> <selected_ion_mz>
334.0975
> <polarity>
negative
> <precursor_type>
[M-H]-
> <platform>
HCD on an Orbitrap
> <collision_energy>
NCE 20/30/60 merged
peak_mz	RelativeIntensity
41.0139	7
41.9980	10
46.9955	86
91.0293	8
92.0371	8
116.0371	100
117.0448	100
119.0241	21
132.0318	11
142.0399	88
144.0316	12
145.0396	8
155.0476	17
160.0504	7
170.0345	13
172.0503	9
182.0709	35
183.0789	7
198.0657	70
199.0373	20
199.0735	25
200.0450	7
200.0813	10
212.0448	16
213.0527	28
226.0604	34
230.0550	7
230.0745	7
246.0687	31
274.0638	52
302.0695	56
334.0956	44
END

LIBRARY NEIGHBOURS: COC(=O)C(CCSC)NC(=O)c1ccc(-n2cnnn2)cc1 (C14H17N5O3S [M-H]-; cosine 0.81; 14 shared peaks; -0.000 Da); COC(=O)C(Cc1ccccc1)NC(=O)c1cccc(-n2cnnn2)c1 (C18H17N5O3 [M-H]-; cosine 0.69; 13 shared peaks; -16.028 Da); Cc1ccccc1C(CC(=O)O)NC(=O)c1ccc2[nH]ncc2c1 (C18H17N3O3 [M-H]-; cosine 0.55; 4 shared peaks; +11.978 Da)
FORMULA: C14H17N5O3S
PRECURSOR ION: C14H16N5O3S-
CLASS: Organic acids and derivatives > Carboxylic acids and derivatives > Amino acids, peptides, and analogues
GROUPS: ester, amide, methoxy, thioether, benzene ring
SMILES: COC(=O)C(CCSC)NC(=O)c1cccc(-n2cnnn2)c1
